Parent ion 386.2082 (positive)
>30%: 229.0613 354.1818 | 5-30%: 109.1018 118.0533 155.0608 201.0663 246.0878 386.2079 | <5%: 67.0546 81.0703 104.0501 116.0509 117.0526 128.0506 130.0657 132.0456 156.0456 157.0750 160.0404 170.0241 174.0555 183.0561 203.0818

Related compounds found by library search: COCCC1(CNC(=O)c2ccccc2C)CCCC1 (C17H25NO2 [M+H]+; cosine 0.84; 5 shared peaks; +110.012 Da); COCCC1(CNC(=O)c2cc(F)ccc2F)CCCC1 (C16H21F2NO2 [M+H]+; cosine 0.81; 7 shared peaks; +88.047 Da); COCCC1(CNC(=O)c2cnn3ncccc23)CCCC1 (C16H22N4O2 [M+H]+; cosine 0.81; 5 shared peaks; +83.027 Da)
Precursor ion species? [M+H]+
Give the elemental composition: C21H27N3O4
Rings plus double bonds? 10
Which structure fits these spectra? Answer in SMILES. COCCC1(CNC(=O)c2ccc(-n3ncc(C(=O)O)c3C)cc2)CCCC1
Which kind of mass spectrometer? Bruker timsTOF Pro 2
Energy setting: stepped 20/40/60 eV
CCS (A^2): 203.8
